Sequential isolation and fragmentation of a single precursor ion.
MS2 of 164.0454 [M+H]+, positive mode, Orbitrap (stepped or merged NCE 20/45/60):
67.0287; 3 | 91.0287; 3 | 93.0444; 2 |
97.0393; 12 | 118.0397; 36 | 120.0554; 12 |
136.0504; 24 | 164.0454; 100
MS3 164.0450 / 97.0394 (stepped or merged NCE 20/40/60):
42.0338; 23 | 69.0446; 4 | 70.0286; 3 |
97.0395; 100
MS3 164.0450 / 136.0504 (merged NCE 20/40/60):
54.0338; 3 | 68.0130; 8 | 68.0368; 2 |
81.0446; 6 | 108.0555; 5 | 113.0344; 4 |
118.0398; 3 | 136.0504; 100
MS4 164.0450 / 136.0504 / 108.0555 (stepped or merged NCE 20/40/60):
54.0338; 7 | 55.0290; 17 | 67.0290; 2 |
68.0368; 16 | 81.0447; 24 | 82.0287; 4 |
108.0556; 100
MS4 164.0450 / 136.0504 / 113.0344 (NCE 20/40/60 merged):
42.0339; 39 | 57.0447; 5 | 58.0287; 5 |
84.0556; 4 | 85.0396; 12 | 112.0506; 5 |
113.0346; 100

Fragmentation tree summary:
C7H6N3O2+, minus CO gives C6H6N3O+, minus CO gives C5H6N3+
1. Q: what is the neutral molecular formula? C7H5N3O2
2. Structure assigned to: IMIDAZO[1,2-A]PYRIMIDINE-6-CARBOXYLIC ACID
3. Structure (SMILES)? O=C(O)c1cnc2nccn2c1
